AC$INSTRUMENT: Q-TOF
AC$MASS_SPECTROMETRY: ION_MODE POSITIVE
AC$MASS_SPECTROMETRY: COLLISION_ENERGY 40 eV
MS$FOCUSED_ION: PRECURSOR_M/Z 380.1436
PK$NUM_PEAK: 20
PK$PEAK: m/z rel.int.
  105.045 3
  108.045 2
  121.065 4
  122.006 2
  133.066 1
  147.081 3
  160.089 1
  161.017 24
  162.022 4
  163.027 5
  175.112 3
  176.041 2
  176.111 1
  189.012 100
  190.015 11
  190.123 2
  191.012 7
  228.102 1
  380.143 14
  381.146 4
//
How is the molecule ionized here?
[M+H]+
Neutral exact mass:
379.1354
State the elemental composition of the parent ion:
C21H22N3O2S+
m/z 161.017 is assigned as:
C8H5N2S+
From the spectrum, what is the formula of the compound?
C21H21N3O2S
Double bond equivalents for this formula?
13
What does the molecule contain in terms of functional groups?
amide, methoxy, benzene ring, pyridine, piperidine, thiazole
Enter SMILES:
COc1cccc(C2CCN(C(=O)c3cnc(-c4ccccn4)s3)CC2)c1
